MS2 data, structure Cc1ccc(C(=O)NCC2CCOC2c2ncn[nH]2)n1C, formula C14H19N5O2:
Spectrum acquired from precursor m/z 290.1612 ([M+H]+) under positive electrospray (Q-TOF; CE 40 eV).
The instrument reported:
<peaks>
- 94.065=7 = C6H8N+
- 96.081=3 = C6H10N+
- 122.060=100 = C7H8NO+
- 126.055=4 = C6H8NO2+
- 134.071=3 = C7H8N3+
- 152.082=5 = C7H10N3O+
- 195.088=5 = C8H11N4O2+
</peaks>
